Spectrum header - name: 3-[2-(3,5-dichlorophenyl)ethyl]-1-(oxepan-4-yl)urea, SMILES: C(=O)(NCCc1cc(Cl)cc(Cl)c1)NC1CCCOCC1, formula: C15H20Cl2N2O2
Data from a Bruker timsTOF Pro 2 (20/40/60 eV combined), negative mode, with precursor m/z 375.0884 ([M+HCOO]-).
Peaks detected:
157.0981	100	C7H13N2O2-
375.0881	43
114.0932	12	C6H12NO-
294.0334	5
CCS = 188.2
